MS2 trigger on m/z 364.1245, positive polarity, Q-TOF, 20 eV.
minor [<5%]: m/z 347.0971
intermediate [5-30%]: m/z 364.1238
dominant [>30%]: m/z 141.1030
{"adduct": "[M+H]+", "neutral_mass": "363.1165", "candidate_formulas": "C11H22FNO11 (-1.3 ppm), C14H21NO10 (+1.9 ppm), C16H18FN5O2S (+1.9 ppm), C15H20ClF2N3O3 (+3.0 ppm); 95 CHNOPSFCl formulas within 10 ppm", "formula": "C16H18FN5O2S", "precursor_ion": "C16H19FN5O2S+", "neutral_losses": "H3N (ammonia) to 347.0971", "smiles": "n1nc(CN2CCC(C(N)=O)CC2)sc1C(=O)Nc1ccc(F)cc1"}
